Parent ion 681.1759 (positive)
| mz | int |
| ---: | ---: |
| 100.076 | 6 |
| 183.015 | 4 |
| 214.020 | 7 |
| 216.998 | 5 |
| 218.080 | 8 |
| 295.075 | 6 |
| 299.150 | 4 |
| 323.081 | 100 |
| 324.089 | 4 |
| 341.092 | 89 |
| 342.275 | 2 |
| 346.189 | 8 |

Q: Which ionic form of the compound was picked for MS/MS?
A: [2M+H]+
Q: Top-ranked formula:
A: C13H16N4O5S
Q: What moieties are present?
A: carboxylic acid; methoxy; sulfonamide; benzene ring
Q: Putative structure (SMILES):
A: CCn1cc(CNS(=O)(=O)c2ccc(OC)c(C(=O)O)c2)nn1
Q: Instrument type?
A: Bruker timsTOF Pro 2
Q: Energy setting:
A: 40 eV
Q: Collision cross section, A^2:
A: 242.0
